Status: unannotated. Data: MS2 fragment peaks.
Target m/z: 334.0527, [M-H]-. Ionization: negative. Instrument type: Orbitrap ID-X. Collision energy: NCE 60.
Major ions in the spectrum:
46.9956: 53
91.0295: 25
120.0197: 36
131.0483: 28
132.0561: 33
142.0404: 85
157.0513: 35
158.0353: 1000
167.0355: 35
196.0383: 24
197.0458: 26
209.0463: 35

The [M-H]- assignment implies a neutral mass of 334.0527 + 1.0073 = 335.0600 Da.
Within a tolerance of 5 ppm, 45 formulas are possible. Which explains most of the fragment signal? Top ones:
C12H10FN7O2S -0.3 ppm, 100%
C13H14N5O2PS -1.8 ppm, 100%
C14H14ClN5OS -2.3 ppm, 100%
C15H9N7OS +3.1 ppm, 100%
Tied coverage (C14H14ClN5OS / C15H9N7OS). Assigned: C14H14ClN5OS | -2.3 ppm | RDBE 10
Sub-formulas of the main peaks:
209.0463 C11H5N4O-, loss of C3H8ClNS
120.0197 C5H2N3O-, loss of C9H11ClN2S
46.9956 CH3S-, loss of C13H10ClN5O
The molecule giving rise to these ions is CSCCNc1cnn(-c2nc3ccccc3[nH]2)c(=O)c1Cl (C14H14ClN5OS).
